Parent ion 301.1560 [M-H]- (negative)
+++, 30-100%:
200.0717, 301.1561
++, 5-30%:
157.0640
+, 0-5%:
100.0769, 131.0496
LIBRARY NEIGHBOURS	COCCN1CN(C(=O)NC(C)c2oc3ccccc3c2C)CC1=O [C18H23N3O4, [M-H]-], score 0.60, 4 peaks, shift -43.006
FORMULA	C17H22N2O3
FRAGMENTS	200.0717 C12H10NO2-; 157.0640 C11H9O-; 131.0496 C9H7O-
RDBE	8
SMILES	Cc1c(C(C)NC(=O)N2CCCC2CO)oc2ccccc12
INSTRUMENT	Bruker timsTOF Pro 2
COLLISION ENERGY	20 eV
CCS	177.0
